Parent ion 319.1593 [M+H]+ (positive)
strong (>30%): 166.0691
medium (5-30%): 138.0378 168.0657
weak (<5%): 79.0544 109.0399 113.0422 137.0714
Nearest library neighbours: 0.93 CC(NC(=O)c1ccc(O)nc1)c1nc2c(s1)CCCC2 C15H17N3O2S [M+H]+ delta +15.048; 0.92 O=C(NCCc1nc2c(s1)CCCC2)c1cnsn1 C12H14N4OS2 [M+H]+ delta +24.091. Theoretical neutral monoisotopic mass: 318.1514. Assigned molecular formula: C16H22N4OS. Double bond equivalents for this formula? 8. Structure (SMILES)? Cc1cc(C(=O)NC(C)c2nc3c(s2)CCCC3)n(CC)n1. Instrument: Bruker timsTOF Pro 2. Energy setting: 40 eV. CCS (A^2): 180.8.
